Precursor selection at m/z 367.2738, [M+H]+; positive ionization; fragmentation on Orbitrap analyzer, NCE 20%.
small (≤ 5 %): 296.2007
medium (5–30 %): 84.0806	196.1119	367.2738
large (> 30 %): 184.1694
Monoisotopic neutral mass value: 366.2671
Looking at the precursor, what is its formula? C24H35N2O+
Product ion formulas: 296.2007 C20H26NO+; 196.1119 C14H14N+; 184.1694 C11H22NO+; 84.0806 C5H10N+
Give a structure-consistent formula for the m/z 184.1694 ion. C11H22NO+
What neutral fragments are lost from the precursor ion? C4H9N (pyrrolidine) to 296.2007
So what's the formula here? C24H34N2O
How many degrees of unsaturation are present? 9
Which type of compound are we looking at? Benzene and substituted derivatives / Phenylmethylamines
Contained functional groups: tertiary amine, aniline nitrogen, benzene ring, pyrrolidine
In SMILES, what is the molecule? CC(C)COCC(CN(Cc1ccccc1)c1ccccc1)N1CCCC1
Which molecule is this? bepridil
